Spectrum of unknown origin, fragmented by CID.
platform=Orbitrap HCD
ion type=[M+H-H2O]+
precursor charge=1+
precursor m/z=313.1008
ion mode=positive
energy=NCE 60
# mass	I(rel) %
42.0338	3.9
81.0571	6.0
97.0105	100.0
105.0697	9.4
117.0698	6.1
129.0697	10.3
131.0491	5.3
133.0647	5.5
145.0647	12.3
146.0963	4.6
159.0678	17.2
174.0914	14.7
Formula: C17H18N2O3S
Smiles: c1(C(C)(O)CNC(=O)NCc2cccs2)cc2ccccc2o1
